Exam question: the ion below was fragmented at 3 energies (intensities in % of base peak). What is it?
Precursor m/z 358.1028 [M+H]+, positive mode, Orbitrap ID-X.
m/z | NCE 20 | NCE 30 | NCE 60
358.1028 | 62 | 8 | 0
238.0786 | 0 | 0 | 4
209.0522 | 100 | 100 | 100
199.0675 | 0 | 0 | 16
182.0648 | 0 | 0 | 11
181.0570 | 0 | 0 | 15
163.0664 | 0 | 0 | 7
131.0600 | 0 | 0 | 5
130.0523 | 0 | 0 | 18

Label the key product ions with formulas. 209.0522 C10H7F2N2O+, 181.0570 C9H7F2N2+, 130.0523 C8H6N2+. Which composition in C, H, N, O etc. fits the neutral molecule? C15H17F2N3O3S. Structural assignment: Cn1c(C(F)F)nc2cc(C(=O)N3CCCS(=O)(=O)CC3)ccc21.
